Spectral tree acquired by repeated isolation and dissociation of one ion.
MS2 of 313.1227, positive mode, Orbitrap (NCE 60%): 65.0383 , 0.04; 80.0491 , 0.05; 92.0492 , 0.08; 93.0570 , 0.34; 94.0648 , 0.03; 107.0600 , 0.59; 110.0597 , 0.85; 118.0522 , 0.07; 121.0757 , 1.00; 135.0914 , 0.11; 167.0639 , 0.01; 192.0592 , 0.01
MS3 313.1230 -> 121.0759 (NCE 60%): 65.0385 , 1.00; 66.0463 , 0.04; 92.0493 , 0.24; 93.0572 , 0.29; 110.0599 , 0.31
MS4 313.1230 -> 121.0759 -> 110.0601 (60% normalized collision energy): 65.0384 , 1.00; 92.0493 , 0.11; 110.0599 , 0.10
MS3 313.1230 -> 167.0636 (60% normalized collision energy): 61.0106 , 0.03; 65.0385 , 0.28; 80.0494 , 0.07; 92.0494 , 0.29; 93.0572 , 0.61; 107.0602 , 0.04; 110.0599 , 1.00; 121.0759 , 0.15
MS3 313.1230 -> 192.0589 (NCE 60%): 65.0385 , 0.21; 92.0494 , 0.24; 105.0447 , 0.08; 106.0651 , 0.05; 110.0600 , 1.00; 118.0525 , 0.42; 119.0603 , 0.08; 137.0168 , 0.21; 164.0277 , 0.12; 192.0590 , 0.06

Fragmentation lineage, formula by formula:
C15H17N6S+ -(C8H8N4S)-> C7H9N2+
C15H17N6S+ -(C7H6N4)-> C8H11N2S+
1. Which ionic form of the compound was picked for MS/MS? [M+H]+
2. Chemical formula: C15H16N6S
3. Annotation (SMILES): c1ccc(-n2nnnc2SCCNCc2ccccn2)cc1
4. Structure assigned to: 2-(1-phenyltetrazol-5-yl)sulfanyl-N-(pyridin-2-ylmethyl)ethanamine
